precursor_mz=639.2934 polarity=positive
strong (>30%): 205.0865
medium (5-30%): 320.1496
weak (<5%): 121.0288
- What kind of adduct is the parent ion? [2M+H]+
- Proposed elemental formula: C17H21NO5
- Calculate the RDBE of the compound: 8
- Anyone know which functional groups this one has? carboxylic acid, amide, benzene ring, pyrrolidine
- Candidate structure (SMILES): O=C(O)C1CCCN1C(=O)c1ccc(OCC2CCCO2)cc1
- MS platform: Bruker timsTOF Pro 2
- Collision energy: 40 eV
- Collision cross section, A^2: 244.9
